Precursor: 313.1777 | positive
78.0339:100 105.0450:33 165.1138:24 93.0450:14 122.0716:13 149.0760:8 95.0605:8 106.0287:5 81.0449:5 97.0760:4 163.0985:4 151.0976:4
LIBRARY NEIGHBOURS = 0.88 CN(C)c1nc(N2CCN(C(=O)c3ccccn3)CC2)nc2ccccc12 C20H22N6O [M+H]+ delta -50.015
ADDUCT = [M+H]+
NEUTRAL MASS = 312.1699
FORMULA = C16H20N6O
SMILES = CN(C)c1nccc(N2CCN(C(=O)c3ccccn3)CC2)n1
NAME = N,N-dimethyl-4-[4-(pyridine-2-carbonyl)piperazin-1-yl]pyrimidin-2-amine
INSTRUMENT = Bruker timsTOF Pro 2
COLLISION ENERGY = 60 eV
CCS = 169.7
